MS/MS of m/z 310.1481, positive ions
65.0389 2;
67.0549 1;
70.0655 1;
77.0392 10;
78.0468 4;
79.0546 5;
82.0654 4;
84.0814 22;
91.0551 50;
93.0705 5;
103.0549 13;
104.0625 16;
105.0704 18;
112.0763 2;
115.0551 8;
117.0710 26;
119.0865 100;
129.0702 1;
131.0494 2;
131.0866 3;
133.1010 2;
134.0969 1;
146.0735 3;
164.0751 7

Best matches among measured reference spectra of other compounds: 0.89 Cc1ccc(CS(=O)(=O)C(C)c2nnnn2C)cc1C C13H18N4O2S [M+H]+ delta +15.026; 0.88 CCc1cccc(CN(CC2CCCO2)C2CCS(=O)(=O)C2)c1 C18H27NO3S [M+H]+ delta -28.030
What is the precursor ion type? [M+H]+
Which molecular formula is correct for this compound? C16H23NO3S
How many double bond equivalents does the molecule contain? 6
Tentative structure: C(=O)(Cc1cccc(CC)c1)N1CCC(CS(C)(=O)=O)C1
Instrument: Bruker timsTOF Pro 2
Collision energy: 60 eV
CCS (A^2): 171.9
